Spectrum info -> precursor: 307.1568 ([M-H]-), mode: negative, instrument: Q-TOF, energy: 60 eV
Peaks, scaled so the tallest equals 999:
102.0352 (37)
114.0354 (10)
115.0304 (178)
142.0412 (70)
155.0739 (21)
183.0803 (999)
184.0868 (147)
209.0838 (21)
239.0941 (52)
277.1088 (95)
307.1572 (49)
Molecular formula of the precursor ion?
C18H19N4O-
Give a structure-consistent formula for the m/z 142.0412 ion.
C8H4N3-
Based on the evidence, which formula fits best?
C18H20N4O
Give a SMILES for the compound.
O=C(c1ccc(-c2nc(C3CC3)n[nH]2)cc1)N1CC2CCC1C2
